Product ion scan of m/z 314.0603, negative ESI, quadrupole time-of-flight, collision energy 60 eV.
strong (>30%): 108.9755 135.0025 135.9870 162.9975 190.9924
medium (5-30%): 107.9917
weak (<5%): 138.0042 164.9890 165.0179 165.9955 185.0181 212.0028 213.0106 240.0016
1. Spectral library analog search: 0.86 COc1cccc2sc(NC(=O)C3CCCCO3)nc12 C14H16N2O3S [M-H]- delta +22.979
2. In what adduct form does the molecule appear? [M-H]-
3. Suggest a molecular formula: C15H13N3O3S
4. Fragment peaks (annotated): 190.9924 C8H3N2O2S-, 162.9975 C7H3N2OS-, 135.0025 C6H3N2S-
5. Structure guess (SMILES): c1cc(OC)ncc1C(=O)Nc1nc2c(OC)cccc2s1
6. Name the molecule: 6-methoxy-N-(4-methoxy-1,3-benzothiazol-2-yl)pyridine-3-carboxamide
